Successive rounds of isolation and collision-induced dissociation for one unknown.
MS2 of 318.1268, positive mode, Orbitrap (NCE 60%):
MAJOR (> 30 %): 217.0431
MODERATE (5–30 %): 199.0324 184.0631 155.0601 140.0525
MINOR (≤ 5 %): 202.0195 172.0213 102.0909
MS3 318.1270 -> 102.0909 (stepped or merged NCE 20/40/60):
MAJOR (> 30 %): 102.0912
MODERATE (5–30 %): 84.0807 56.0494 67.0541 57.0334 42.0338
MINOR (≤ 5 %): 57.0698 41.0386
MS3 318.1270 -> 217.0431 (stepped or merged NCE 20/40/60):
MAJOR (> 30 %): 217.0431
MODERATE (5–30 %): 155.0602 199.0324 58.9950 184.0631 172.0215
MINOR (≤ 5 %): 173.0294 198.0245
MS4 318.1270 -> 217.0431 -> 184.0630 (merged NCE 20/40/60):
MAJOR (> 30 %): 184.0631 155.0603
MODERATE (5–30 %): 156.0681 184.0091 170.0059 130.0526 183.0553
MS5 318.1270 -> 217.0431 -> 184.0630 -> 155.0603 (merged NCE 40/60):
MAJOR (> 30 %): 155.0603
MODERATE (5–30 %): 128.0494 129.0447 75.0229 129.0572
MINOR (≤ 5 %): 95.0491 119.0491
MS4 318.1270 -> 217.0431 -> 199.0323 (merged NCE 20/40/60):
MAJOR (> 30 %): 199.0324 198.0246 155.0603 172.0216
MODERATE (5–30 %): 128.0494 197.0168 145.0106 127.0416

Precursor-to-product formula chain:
C16H20N3O2S+ -(C11H8N2OS)-> C5H12NO+
C16H20N3O2S+ -(C5H11NO)-> C11H9N2OS+ -(HS)-> C11H8N2O+ -(CHO)-> C10H7N2+
C16H20N3O2S+ -(C5H11NO)-> C11H9N2OS+ -(H2O)-> C11H7N2S+
Adduct: [M+H]+
Formula: C16H19N3O2S
Smiles: Cc1ccc(-c2ncccc2NC(=O)N2CCCC2CO)s1
